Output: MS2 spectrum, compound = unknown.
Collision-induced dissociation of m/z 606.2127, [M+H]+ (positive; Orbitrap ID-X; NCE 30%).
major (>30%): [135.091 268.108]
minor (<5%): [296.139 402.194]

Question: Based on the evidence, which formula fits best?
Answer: C32H27F4N5O3
Question: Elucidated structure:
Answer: CCOc1ccc(-n2c(C(C)N(Cc3cccnc3)C(=O)Cc3ccc(F)c(C(F)(F)F)c3)nc3ncccc3c2=O)cc1
